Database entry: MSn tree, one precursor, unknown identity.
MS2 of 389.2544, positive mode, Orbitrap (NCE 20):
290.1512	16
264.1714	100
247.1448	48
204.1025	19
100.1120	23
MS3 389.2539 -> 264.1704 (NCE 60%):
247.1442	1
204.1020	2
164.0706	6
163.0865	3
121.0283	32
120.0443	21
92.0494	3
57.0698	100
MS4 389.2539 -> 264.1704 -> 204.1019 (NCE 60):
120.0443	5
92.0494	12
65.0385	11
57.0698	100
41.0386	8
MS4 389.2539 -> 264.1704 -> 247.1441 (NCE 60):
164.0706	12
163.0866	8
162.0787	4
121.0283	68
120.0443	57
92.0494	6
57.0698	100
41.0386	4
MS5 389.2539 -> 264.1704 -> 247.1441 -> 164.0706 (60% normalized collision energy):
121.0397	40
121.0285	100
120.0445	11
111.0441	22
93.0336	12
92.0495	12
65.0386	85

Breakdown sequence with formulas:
C21H33N4O3+ -(C7H11NO)-> C14H22N3O2+ -(C2H8N2)-> C12H14NO2+
C21H33N4O3+ -(C7H11NO)-> C14H22N3O2+ -(H3N)-> C14H19N2O2+
Question: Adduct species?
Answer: [M+H]+
Question: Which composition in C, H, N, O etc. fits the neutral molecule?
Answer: C21H32N4O3
Question: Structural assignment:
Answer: CC(C)(C)C(=O)Nc1ccc(C(=O)NCCNC(=O)NC2CCCCC2)cc1
Question: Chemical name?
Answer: N-(2-(3-cyclohexylureido)ethyl)-4-pivalamidobenzamide
